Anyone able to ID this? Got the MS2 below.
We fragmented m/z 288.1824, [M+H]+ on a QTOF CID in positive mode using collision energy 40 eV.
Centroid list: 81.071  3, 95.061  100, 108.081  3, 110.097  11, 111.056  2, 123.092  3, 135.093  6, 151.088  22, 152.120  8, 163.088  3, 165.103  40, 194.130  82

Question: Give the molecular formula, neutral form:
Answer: C15H21N5O
Question: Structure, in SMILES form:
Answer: Cc1nnc(C23CCCC2CN(Cc2n[nH]cc2C)C3)o1
